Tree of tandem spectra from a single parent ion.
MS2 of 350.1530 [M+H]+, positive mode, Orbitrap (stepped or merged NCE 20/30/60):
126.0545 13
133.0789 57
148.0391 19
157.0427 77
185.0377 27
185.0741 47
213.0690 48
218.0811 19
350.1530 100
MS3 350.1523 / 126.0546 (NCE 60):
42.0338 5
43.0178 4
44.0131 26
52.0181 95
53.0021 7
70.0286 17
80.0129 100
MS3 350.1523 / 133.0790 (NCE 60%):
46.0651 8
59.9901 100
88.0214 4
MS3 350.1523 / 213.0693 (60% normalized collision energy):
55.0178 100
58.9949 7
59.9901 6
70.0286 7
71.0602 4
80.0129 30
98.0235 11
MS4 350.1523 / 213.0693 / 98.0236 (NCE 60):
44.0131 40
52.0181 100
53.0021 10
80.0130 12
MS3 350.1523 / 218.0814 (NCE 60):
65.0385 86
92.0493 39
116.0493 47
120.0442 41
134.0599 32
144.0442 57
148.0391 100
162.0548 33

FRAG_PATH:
C17H24N3O3S+, minus C11H16N2OS gives C6H8NO2+
C17H24N3O3S+, minus C12H11NO3 gives C5H13N2S+
C17H24N3O3S+, minus C8H11NO gives C9H13N2O2S+, minus C5H9NS gives C4H4NO2+
C17H24N3O3S+, minus C5H12N2S gives C12H12NO3+
Neutral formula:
C17H23N3O3S
Connectivity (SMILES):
CCN=C1SC(C(=O)Nc2cccc(OCC)c2)CC(=O)N1CC
Q: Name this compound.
N-(3-ethoxyphenyl)-3-ethyl-2-(ethylimino)-4-oxo-1,3-thiazinane-6-carboxamide
